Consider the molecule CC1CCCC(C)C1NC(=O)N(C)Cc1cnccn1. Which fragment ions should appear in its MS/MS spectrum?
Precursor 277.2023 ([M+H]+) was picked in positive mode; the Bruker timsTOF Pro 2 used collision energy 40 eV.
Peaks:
s, 30-100% | 81.0451 [C4H5N2+]; 93.0451 [C5H5N2+]; 124.0876 [C6H10N3+]
w, 0-5% | 83.0610 [C4H7N2+]; 95.0611 [C5H7N2+]; 111.1173 [C8H15+]
CCS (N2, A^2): 166.1
